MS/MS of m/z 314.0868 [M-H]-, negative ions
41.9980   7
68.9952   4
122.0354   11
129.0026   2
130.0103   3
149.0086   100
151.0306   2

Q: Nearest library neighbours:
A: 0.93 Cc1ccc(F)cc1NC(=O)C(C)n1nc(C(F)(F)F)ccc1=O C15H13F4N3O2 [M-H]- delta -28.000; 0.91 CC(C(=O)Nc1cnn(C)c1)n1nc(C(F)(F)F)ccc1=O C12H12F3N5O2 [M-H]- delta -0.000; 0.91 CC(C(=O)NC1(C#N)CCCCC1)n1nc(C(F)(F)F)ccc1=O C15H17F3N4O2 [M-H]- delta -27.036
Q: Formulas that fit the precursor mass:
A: C12H12F3N5O2 (-0.7 ppm), C9H19ClFN5O2S (+2.8 ppm), C11H19F2NO5S (-3.6 ppm); 23 CHNOPSFCl formulas within 5 ppm
Q: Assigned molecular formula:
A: C12H12F3N5O2
Q: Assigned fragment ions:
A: 122.0354 C5H4N3O-, 68.9952 CF3-, 41.9980 CNO-
Q: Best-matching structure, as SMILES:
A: c1cc(=O)n(C(C)C(=O)Nc2cc(C)[nH]n2)nc1C(F)(F)F
Q: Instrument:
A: Orbitrap ID-X
Q: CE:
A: NCE 60
